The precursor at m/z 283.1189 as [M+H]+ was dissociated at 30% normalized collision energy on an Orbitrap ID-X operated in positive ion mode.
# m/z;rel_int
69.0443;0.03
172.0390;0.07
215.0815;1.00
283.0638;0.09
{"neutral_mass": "282.1117", "candidate_formulas": "C15H14N4O2 (-0.2 ppm), C10H15ClN8 (+2.8 ppm), C10H17F3N4S (-3.5 ppm), C12H15FN4O3 (-4.2 ppm); 14 CHNOPSFCl formulas within 5 ppm", "formula": "C15H14N4O2", "name": "EiM08-40244", "smiles": "O=C(NCCn1ccnc1)c1c[nH]c(=O)c2ccccc12"}
